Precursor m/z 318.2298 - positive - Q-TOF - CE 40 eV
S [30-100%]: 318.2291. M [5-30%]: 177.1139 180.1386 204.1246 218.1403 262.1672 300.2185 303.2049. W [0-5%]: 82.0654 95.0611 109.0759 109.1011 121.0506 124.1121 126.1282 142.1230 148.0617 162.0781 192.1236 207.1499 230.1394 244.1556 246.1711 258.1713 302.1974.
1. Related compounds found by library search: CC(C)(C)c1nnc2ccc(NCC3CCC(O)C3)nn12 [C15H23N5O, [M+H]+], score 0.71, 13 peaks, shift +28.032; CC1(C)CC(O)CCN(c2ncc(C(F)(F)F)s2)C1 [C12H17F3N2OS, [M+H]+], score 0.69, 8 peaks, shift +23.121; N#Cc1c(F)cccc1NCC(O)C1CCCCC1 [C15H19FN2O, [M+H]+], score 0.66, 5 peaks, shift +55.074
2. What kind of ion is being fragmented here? [M+H]+
3. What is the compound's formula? C17H27N5O
4. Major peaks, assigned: 300.2185 C17H26N5+; 262.1672 C13H20N5O+; 218.1403 C11H16N5+; 204.1246 C10H14N5+; 177.1139 C9H13N4+
5. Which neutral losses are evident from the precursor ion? H2O (water) to 300.2185; C4H8 (butene) to 262.1672
6. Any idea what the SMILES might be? CC1(C)CC(O)CCN(c2ccc3nnc(C(C)(C)C)n3n2)C1
7. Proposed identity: 1-{3-tert-butyl-[1,2,4]triazolo[4,3-b]pyridazin-6-yl}-6,6-dimethylazepan-4-ol
